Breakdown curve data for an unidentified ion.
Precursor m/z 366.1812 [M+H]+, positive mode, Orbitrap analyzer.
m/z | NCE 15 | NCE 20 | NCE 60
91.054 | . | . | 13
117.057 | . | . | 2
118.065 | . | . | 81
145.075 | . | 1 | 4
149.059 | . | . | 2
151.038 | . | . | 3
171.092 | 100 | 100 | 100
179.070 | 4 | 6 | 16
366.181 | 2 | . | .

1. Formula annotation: C21H23N3O3
2. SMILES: COC(=O)c1cc(CNC(C)c2ncc(-c3ccccc3)[nH]2)ccc1OC
